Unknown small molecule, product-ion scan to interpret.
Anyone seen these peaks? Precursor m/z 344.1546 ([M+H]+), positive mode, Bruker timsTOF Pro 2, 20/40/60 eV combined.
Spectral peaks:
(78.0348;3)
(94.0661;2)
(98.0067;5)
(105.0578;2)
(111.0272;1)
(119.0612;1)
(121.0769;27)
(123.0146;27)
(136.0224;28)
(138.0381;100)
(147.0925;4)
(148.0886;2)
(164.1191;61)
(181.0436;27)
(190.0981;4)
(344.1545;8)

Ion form [M+H]+; neutral M computed as 344.1546 - 1.0073 = 343.1473.
Of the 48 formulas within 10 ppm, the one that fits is C17H21N5OS (+1.9 ppm, RDBE 10).
Explaining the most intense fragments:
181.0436 C8H9N2OS+, loss of C9H13N3
164.1191 C9H14N3+, loss of C8H8N2OS
138.0381 C7H8NS+, loss of C10H14N4O
136.0224 C7H6NS+, loss of C10H16N4O
121.0769 C7H9N2+, loss of C10H13N3OS
Fragments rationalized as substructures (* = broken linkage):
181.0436 *C(=O)NC(c1nccs1)C1CC1
164.1191 *N1CCN(c2ccccn2)CC1
138.0381 *C(c1nccs1)C1CC1
136.0224 *C(c1nccs1)C1CC1
Hit: N-[cyclopropyl(1,3-thiazol-2-yl)methyl]-4-(pyridin-2-yl)piperazine-1-carboxamide, C17H21N5OS, c1cccnc1N1CCN(C(=O)NC(c2nccs2)C2CC2)CC1
